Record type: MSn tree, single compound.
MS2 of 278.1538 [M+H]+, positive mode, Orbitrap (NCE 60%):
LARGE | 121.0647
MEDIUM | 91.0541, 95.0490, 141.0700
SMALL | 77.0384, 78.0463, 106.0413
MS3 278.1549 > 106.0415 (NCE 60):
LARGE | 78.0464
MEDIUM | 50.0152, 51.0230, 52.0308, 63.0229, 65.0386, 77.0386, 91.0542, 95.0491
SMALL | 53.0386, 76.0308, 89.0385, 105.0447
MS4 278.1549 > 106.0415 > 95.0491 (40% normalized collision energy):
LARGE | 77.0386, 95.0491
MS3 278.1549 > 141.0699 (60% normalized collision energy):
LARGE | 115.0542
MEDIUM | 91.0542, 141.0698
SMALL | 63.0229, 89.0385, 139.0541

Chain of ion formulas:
C19H20NO+ -(C12H14N)-> C7H6O+
C19H20NO+ -(C8H11NO)-> C11H9+
{"formula": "C19H19NO", "smiles": "COc1ccc(CNCc2cccc3ccccc23)cc1"}
